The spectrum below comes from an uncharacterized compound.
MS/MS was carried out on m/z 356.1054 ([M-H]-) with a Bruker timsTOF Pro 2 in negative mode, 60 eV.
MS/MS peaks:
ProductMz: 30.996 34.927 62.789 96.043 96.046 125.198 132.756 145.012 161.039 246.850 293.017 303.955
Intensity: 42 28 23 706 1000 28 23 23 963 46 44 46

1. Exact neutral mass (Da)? 357.1125
2. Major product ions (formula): 96.046 C5H6NO-
3. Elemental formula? C18H16FN3O4
4. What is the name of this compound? 8-[5-(2-fluorophenyl)furan-2-carbonyl]-1,3,8-triazaspiro[4.5]decane-2,4-dione
5. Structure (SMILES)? O=C1NC(=O)C2(CCN(C(=O)c3ccc(-c4ccccc4F)o3)CC2)N1
